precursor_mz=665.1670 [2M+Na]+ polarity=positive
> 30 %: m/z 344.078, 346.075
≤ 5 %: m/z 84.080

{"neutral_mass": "321.0880", "formula": "C15H16ClN3O3", "fragments": "84.080 C5H10N+", "smiles": "O=C(Cc1ccc(O)cc1Cl)N1CCCCC1c1ncon1", "name": "2-(2-chloro-4-hydroxyphenyl)-1-[2-(1,2,4-oxadiazol-3-yl)piperidin-1-yl]ethan-1-one", "instrument": "Bruker timsTOF Pro 2", "collision_energy": "40 eV", "ccs": "236.2"}
